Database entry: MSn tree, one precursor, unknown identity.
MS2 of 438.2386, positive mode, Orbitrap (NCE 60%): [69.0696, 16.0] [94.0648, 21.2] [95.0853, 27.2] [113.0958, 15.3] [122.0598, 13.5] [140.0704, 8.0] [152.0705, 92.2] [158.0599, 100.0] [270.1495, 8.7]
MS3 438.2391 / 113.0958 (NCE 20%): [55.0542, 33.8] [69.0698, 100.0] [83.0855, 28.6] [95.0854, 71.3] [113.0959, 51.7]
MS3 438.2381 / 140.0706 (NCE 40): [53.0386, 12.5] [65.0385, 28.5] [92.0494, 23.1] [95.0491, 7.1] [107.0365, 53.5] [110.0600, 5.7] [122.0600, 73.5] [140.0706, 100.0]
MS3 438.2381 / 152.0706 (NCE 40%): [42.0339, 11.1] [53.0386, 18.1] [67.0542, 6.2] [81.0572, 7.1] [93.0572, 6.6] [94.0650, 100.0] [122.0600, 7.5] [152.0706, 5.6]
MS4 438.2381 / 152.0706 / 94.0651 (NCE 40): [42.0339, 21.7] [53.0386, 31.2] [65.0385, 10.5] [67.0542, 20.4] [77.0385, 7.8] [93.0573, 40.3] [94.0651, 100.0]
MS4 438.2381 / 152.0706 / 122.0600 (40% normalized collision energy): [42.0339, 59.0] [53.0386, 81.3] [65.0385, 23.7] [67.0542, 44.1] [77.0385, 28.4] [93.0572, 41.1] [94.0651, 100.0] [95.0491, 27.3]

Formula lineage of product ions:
C25H32N3O4+, minus C18H19N3O3 gives C7H13O+
C25H32N3O4+, minus C18H22N2O2 gives C7H10NO2+
C25H32N3O4+, minus C17H22N2O2 gives C8H10NO2+, minus C2H2O2 gives C6H8N+
C25H32N3O4+, minus C17H22N2O2 gives C8H10NO2+, minus CH2O gives C7H8NO+
ADDUCT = [M+H]+
FORMULA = C25H31N3O4
SMILES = COc1cc(C)[nH]c(=O)c1CNC(=O)c1c(C)n(C(C)C2CCOCC2)c2ccccc12
